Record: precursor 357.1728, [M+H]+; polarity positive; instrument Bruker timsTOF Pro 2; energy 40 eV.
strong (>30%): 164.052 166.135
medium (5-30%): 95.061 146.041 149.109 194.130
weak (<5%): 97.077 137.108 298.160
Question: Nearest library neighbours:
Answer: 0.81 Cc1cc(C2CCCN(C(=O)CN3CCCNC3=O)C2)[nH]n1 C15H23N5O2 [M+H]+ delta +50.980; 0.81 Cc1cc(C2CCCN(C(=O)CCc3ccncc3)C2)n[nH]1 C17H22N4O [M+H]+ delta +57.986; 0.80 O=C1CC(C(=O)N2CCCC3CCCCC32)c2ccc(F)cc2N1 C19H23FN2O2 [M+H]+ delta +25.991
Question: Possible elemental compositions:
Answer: C13H27Cl2FN6 (-0.9 ppm), C19H21FN4O2 (+1.9 ppm), C19H30ClO2P (-4.7 ppm); 63 CHNOPSFCl formulas within 10 ppm
Question: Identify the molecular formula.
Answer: C19H21FN4O2
Question: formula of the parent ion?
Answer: C19H22FN4O2+
Question: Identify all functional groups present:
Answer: amide, lactam, benzene ring, pyrrolidine, pyrazole, aryl fluoride
Question: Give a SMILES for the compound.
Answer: Cn1cc(CC2CCN(C(=O)C3CC(=O)Nc4cc(F)ccc43)C2)cn1
